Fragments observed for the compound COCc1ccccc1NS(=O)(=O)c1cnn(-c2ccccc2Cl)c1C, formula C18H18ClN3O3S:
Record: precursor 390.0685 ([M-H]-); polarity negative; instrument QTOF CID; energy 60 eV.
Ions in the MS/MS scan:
| m/z | rel. int. |
|---|---|
| 114.034 | 84 |
| 116.050 | 87 |
| 149.003 | 244 |
| 150.012 | 949 |
| 175.007 | 203 |
| 189.022 | 146 |
| 191.038 | 999 |
| 217.077 | 173 |
